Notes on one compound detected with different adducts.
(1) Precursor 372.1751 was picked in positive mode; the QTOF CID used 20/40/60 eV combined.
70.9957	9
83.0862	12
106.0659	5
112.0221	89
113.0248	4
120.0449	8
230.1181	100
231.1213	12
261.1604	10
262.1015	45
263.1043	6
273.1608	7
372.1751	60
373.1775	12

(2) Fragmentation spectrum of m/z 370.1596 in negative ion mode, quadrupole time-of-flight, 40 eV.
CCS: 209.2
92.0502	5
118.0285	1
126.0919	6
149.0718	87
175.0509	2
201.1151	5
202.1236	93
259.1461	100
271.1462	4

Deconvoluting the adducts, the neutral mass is 371.1678 from 372.1751 as [M+H]+; 371.1669 from 370.1596 as [M-H]-.
Q: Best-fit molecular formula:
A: C20H25N3O2S
Q: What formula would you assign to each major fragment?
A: from the [M-H]- precursor, 259.1461 C15H19N2O2-, 202.1236 C13H16NO-, 201.1151 C13H15NO-, 149.0718 C8H9N2O-, 126.0919 C7H12NO-
Q: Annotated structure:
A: C1CCC(C(=O)Nc2cccc(C(=O)N(C)Cc3cnc(C)s3)c2)CC1
